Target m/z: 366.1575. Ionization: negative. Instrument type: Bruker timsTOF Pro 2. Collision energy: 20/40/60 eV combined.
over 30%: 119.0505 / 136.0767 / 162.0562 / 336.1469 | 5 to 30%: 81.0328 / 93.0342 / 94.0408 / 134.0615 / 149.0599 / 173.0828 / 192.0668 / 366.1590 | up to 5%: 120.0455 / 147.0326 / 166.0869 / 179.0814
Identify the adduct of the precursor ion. [M-H]-
Any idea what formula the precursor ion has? C19H20N5O3-
Fragment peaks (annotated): 336.1469 C18H18N5O2-, 192.0668 C10H10NO3-, 162.0562 C9H8NO2-, 136.0767 C8H10NO-, 119.0505 C8H7O-
m/z 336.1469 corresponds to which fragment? C18H18N5O2-
Neutral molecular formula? C19H21N5O3
Number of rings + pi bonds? 12
Proposed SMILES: CC(CO)(NC(=O)Nc1ccn(Cc2ccccn2)n1)c1cccc(O)c1
